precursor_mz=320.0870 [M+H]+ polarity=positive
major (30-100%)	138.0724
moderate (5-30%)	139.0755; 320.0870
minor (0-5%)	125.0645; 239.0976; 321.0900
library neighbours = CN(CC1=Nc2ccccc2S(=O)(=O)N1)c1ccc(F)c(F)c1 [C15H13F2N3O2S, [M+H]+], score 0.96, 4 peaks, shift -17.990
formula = C15H14FN3O2S
groups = aniline nitrogen; sulfonamide; benzene ring; aryl fluoride
smiles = c1cc(F)ccc1N(C)CC1=Nc2ccccc2S(=O)(=O)N1
instrument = Bruker timsTOF Pro 2
collision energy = 20 eV
ccs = 173.9
